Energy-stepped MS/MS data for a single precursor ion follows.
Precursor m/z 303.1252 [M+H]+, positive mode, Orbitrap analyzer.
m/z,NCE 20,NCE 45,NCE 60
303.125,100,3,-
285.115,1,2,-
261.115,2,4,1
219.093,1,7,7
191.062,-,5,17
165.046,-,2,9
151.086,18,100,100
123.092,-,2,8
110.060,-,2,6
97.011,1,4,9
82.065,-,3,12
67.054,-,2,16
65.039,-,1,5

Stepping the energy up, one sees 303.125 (C15H16FN4O2+) lose its lead to 151.086 (C8H11N2O+).
{"fragments": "191.062 C10H8FN2O+; 151.086 C8H11N2O+; 82.065 C5H8N+; 67.054 C5H7+", "formula": "C15H15FN4O2", "smiles": "Cc1nnc(C2CCCN(c3nc4ccc(F)cc4o3)C2)o1", "name": "6-fluoro-2-[3-(5-methyl-1,3,4-oxadiazol-2-yl)piperidin-1-yl]-1,3-benzoxazole"}
